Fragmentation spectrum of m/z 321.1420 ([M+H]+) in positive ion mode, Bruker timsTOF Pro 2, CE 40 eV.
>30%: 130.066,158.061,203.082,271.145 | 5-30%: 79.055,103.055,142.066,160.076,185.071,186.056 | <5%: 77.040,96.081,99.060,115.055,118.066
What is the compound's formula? C17H18F2N2O2. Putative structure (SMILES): Cc1c(C(=O)NCC2C(C)(C)C2(F)F)c2ccccc2[nH]c1=O.
